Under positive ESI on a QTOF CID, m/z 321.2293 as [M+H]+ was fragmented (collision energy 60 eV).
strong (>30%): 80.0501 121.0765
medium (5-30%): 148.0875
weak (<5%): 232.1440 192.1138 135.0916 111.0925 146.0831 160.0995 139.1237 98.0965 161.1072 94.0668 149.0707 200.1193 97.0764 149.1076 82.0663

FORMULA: C17H28N4O2
SMILES: Cc1nc(C)c(C(=O)N2CCN(CC(C)(C)O)C(C)C2)nc1C
